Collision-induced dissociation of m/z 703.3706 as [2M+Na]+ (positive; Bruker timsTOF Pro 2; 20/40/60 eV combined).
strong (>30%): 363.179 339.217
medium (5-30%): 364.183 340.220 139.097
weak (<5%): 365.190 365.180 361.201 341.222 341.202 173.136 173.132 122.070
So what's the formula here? C19H24N4O2
Note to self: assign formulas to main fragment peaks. 363.179 C19H24N4NaO2+
Elucidated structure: n1(CC(=O)N2C(C)CCCC2C)cc(C(N)=O)c(-c2ccccc2)n1
